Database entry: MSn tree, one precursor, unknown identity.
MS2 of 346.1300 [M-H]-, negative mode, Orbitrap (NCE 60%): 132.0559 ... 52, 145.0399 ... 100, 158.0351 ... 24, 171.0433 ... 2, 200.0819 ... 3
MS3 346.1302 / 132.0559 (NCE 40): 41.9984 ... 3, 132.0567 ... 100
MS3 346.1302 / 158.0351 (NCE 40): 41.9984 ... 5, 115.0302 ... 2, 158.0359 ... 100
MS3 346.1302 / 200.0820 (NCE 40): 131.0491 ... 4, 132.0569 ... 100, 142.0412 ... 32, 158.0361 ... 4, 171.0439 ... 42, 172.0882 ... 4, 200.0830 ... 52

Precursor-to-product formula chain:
C19H16N5O2-, minus C12H10N2O2 gives C7H6N3-
C19H16N5O2-, minus C11H12N2O gives C8H4N3O-
C19H16N5O2-, minus C8H6N2O gives C11H10N3O-
Write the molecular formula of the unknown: C19H17N5O2. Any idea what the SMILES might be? c12ccccc1ncn(C(CC)C(=O)Nc1nc3ccccc3[nH]1)c2=O.
